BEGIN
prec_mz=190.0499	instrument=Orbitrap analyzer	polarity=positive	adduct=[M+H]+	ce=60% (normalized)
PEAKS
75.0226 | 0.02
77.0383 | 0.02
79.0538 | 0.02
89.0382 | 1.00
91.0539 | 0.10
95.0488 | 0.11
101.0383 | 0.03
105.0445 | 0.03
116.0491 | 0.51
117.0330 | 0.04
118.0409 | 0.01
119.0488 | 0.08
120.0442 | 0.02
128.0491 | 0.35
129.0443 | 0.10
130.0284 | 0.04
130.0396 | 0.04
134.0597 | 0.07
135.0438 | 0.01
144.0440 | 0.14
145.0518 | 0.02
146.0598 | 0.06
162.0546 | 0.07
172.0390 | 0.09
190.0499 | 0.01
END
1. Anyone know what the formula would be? C10H7NO3
2. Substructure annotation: carboxylic acid; benzene ring; pyridine
3. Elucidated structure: O=C(O)c1c[nH]c(=O)c2ccccc12
